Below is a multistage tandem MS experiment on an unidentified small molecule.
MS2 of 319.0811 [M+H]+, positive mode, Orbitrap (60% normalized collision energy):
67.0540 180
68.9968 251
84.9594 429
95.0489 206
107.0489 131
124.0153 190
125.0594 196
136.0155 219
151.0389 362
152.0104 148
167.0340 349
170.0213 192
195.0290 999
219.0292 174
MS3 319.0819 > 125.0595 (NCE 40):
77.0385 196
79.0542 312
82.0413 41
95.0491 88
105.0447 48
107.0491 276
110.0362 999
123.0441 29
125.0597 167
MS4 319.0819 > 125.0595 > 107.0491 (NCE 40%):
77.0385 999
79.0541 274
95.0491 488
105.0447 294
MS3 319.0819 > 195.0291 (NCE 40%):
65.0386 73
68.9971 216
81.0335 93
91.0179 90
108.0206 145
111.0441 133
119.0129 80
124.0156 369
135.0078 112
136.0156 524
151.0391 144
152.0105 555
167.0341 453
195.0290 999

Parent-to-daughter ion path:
C16H15O7+ -(C9H6O5)-> C7H9O2+ -(H2O)-> C7H7O+
C16H15O7+ -(C7H8O2)-> C9H7O5+
{"formula": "C16H14O7", "class": "Benzophenones", "np_class": "Polyketides / Aromatic polyketides / Benzophenones", "smiles": "c1(C(=O)c2c(O)cc(C)cc2O)c(O)cc(O)cc1C(=O)OC", "name": "methyl 2-(2,6-dihydroxy-4-methylbenzoyl)-3,5-dihydroxybenzoate", "reported_from": "Aspergillus wentii"}
